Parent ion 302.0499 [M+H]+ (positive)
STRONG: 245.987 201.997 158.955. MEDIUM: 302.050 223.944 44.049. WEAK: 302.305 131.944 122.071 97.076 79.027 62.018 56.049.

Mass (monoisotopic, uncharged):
301.0426
What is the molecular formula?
C11H16BrN3O2
Assign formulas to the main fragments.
245.987 C7H9BrN3O2+, 201.997 C6H9BrN3+, 158.955 C4H4BrN2+, 44.049 C2H6N+
Neutral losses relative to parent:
C4H8 (butene) to 245.987; C5H8O2 (a Boc group, as isobutene + CO2) to 201.997
Ring/double-bond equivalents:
5
Moieties:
carbamate, imidazole, aryl bromide
Proposed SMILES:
CC(C)(C)OC(=O)N1CCn2cnc(Br)c2C1
Instrument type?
Orbitrap ID-X
CE:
NCE 15/20/60 merged
